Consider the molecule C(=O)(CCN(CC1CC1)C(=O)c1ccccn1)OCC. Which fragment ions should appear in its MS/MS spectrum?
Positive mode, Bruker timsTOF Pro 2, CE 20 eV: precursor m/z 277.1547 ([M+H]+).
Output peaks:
101.060 <6>[C5H9O2+] 105.045 <2>[C6H5N2+] 106.029 <4>[C6H4NO+] 123.056 <28>[C6H7N2O+] 135.056 <26>[C7H7N2O+] 159.092 <8>[C10H11N2+] 177.067 <100>[C9H9N2O2+] 205.098 <9>[C11H13N2O2+] 223.108 <53>[C11H15N2O3+] 277.155 <44>[C15H21N2O3+]
